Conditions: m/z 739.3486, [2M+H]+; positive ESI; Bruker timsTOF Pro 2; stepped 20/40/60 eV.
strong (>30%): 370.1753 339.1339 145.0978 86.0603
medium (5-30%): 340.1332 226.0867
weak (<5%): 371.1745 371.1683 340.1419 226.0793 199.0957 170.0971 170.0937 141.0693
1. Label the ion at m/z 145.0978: C6H13N2O2+
2. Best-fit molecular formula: C20H23N3O4
3. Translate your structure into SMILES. O1CCN(C(=O)CNC(=O)Cc2cccc3ccccc23)C(C(=O)NC)C1
